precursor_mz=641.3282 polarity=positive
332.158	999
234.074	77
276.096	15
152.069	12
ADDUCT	[2M+Na]+
FORMULA	C15H23N3O4
FRAGMENTS	332.158 C15H23N3NaO4+
SMILES	CC(C)(C)c1noc(CCC(=O)N2CCC(C)(C(=O)O)C2)n1
INSTRUMENT	Bruker timsTOF Pro 2
COLLISION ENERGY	stepped 20/40/60 eV
CCS	237.8
